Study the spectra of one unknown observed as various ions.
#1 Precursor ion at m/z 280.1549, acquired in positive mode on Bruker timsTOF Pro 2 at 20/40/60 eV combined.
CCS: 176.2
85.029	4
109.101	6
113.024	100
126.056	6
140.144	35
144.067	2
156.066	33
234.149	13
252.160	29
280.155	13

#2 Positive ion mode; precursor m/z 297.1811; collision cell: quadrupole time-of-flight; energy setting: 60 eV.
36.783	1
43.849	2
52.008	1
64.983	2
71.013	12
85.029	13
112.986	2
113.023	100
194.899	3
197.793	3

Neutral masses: 296.1742 from 280.1549 as [M+H-NH3]+; 296.1738 from 297.1811 as [M+H]+.
Formula: C15H24N2O4
Fragments: from the [M+H]+ precursor, 113.023 C5H5O3+, 85.029 C4H5O2+, 71.013 C3H3O2+
Smiles: NC(=O)CN(CCC1CCCCC1)C(=O)C1CC1C(=O)O
Name: 2-[(carbamoylmethyl)(2-cyclohexylethyl)carbamoyl]cyclopropane-1-carboxylic acid
